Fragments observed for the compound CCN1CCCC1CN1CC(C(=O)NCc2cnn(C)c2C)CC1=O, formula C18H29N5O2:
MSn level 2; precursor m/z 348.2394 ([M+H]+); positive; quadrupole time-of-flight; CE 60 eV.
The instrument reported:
{"ions": [[109.076, 100, "C6H9N2+"], [112.113, 22, "C7H14N+"], [84.081, 13, "C5H10N+"], [98.097, 8, "C6H12N+"], [97.077, 3, "C5H9N2+"]]}
CCS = 184.5
